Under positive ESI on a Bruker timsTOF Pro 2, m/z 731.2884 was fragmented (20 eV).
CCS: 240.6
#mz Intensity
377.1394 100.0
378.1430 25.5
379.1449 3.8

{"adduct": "[2M+Na]+", "neutral_mass": "354.1492", "formula": "C19H19FN4O2", "precursor_ion": "C38H38F2N8NaO4+"}
